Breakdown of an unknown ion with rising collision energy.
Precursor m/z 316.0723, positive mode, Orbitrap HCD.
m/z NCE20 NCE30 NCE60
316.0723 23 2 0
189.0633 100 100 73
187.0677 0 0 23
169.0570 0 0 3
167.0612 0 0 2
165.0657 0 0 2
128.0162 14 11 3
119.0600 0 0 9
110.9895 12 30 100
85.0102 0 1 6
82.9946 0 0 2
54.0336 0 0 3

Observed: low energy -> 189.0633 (C8H8F3N2+) base peak; high energy -> 110.9895 (C5H3OS+) base peak.
Precursor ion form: [M+H]+
Proposed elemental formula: C13H12F3N3OS
What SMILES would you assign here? Cc1cc(C(F)(F)F)nc(CCNC(=O)c2ccsc2)n1
